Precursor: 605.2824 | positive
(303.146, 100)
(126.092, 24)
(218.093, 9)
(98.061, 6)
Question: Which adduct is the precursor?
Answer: [2M+H]+
Question: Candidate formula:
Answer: C15H18N4O3
Question: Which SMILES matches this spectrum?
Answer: N#Cc1cn(C2CC2)c(=O)n(CCCN2CCCC2=O)c1=O
Question: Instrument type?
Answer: Bruker timsTOF Pro 2
Question: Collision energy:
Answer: stepped 20/40/60 eV
Question: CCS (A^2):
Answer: 232.2
